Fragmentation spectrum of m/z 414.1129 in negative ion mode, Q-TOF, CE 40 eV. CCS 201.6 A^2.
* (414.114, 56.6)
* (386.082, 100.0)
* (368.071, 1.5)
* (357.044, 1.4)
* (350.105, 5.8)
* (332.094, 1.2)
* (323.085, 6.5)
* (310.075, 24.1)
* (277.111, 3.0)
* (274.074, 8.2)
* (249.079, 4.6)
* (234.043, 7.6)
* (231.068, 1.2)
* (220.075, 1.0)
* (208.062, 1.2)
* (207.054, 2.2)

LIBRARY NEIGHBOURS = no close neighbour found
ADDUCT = [M-H]-
CANDIDATE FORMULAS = C10H25ClF3N7OS2 (-0.2 ppm), C23H18ClN5O (+0.5 ppm), C19H13F4N7 (+8.0 ppm), C12H24Cl2FN9S (-8.4 ppm); 184 CHNOPSFCl formulas within 10 ppm
FORMULA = C23H18ClN5O
SMILES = O=C(Nc1c(C#N)c2nc3ccccc3nc2n1CC1CCC1)c1ccccc1Cl
